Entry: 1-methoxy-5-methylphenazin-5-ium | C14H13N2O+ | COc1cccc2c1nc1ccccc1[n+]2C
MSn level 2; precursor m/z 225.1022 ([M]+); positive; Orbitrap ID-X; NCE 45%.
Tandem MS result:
[180.0682,6%] <C12H8N2+>,
[181.0762,39%] <C12H9N2+>,
[182.0840,27%] <C12H10N2+>,
[195.0919,5%] <C13H11N2+>,
[196.0996,9%] <C13H12N2+>,
[209.0712,7%] <C13H9N2O+>,
[210.0790,100%] <C13H10N2O+>,
[225.1026,14%] <C14H13N2O+>
